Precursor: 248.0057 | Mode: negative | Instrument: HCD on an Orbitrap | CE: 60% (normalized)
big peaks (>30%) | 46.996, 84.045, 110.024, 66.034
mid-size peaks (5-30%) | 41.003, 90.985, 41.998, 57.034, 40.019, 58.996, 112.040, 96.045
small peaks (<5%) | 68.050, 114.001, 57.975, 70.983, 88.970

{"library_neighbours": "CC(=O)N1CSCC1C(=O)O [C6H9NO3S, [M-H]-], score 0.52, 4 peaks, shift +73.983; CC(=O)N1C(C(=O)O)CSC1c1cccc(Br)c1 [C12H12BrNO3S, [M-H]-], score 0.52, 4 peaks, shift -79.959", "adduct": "[M-H]-", "candidate_formulas": "C8H11NO4S2 (+0.1 ppm), C11H8ClN3S (+0.9 ppm), C8H9ClFN3OS (-3.7 ppm); 15 CHNOPSFCl formulas within 5 ppm", "formula": "C8H11NO4S2", "fragments": "110.024 C5H4NO2-, 84.045 C4H6NO-, 46.996 CH3S-", "class": "Amino acids, peptides, and analogues", "smiles": "O=C(O)CSCC(=O)NC1CCSC1=O", "name": "Erdosteine"}
